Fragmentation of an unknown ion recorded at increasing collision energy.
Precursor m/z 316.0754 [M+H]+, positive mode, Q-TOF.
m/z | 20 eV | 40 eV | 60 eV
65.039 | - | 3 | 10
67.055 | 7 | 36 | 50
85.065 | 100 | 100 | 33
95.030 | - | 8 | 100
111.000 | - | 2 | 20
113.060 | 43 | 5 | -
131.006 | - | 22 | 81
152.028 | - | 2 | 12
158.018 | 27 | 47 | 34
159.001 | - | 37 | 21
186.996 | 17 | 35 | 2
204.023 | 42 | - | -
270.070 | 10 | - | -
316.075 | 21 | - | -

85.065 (C5H9O+) rules the low-energy spectrum, and 95.030 (C6H4F+) rules the high-energy one.
State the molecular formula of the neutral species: C14H15ClFNO4. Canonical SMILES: O=C(NC(C(=O)O)c1ccc(Cl)c(F)c1)C1CCOCC1.
